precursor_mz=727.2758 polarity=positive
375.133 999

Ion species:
[2M+Na]+
Neutral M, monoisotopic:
352.1423
Neutral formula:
C20H20N2O4
Instrument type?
Bruker timsTOF Pro 2
Which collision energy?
20/40/60 eV combined
Collision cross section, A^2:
254.9
